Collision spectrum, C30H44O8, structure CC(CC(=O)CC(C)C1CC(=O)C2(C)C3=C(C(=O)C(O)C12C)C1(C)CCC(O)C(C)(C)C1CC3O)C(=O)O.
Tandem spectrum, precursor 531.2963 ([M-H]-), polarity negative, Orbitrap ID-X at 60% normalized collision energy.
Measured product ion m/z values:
{"peaks": {"265.1434": 100, "301.1797": 50, "303.1957": 16, "207.1381": 14, "249.1485": 12, "287.1643": 11, "85.0288": 10, "237.1485": 10, "147.0807": 9, "79.0547": 7, "235.1692": 7, "149.0963": 7, "189.1275": 6, "163.1119": 6, "285.1852": 5, "203.1430": 5}}
